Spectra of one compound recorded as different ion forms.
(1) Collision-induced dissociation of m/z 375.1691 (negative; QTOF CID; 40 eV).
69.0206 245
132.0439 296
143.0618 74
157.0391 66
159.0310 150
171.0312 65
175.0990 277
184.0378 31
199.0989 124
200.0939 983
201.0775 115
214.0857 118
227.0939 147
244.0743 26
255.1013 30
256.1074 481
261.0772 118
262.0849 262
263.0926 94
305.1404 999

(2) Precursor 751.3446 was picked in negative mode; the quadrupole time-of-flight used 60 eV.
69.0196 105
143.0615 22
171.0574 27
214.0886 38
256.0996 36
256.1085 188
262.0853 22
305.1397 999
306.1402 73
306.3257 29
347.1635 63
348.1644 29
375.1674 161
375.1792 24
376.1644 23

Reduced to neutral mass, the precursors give 376.1764 from 375.1691 as [M-H]-, 376.1759 from 751.3446 as [2M-H]-.
{"formula": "C19H20N8O", "fragments": "from the [2M-H]- precursor, 375.1674 C19H19N8O-; 305.1397 C18H17N4O-; 69.0196 CHN4-", "smiles": "n1cc(NC(=O)C(Cc2ccccc2)n2cnnn2)cc2cnn(C(C)C)c12"}
